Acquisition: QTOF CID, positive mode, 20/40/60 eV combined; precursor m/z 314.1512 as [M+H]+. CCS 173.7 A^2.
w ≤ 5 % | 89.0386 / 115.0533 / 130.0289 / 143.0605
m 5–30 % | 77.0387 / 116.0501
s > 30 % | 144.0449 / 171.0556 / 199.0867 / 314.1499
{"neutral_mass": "313.1426", "formula": "C17H19N3O3", "smiles": "CCn1ncc(C(=O)N2CC(C)(C(=O)O)C2)c1-c1ccccc1"}
